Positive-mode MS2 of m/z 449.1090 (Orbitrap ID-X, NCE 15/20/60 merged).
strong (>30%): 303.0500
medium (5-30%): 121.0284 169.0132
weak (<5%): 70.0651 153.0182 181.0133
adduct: [M+H]+
neutral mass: 448.1006
fragments: 303.0500 C15H11O7+, 181.0133 C8H5O5+
neutral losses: C6H10O4 (an anhydro-deoxyhexose) to 303.0500
formula: C21H20O11
groups: phenol; alcohol; glycoside; benzene ring
name: Rhodionin
smiles: CC1OC(Oc2cc(O)c3c(=O)c(O)c(-c4ccc(O)cc4)oc3c2O)C(O)C(O)C1O
